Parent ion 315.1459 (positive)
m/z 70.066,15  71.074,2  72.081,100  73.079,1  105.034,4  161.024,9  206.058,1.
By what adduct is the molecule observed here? [M+H]+. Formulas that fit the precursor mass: C16H18N4O3 (+2.3 ppm), C11H24F2N4S2 (-7.7 ppm), C13H22N4O3S (-8.4 ppm); 41 CHNOPSFCl formulas within 10 ppm. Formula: C16H18N4O3. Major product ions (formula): 161.024 C9H5O3+; 72.081 C4H10N+; 70.066 C4H8N+. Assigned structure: CN(C)CCn1ccc(NC(=O)c2coc3cc(O)ccc23)n1. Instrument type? Bruker timsTOF Pro 2. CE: 60 eV. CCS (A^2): 177.0.
